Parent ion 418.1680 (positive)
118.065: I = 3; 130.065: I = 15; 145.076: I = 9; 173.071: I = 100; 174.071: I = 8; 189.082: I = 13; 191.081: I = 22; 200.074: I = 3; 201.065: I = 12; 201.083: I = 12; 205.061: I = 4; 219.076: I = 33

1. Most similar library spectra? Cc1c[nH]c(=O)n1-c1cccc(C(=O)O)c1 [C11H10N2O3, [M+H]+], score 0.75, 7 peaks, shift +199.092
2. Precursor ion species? [M+H]+
3. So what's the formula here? C23H20FN5O2
4. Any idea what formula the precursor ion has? C23H21FN5O2+
5. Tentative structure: Cc1c[nH]c(=O)n1-c1cccc(C(=O)N2CCc3c(ncn3-c3ccc(F)cc3)C2)c1
6. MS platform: Orbitrap ID-X
7. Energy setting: NCE 60
